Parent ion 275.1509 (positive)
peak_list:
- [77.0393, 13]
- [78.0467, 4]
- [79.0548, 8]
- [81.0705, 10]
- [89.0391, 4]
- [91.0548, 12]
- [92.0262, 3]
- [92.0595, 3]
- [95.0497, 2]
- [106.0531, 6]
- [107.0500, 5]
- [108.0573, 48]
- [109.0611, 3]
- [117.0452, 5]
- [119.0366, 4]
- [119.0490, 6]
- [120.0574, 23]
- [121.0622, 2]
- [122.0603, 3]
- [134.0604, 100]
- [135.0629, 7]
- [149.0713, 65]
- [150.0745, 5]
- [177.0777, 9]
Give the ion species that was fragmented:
[M+H]+
Neutral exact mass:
274.1430
Predicted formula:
C14H18N4O2
What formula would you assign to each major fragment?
120.0574 C6H6N3+, 108.0573 C5H6N3+, 91.0548 C7H7+, 81.0705 C6H9+, 77.0393 C6H5+
Report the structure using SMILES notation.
C1(O)CCCCC1n1nnc(-c2cccc(OC)c2)n1
Instrument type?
Bruker timsTOF Pro 2
Collision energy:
40 eV
CCS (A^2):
167.3
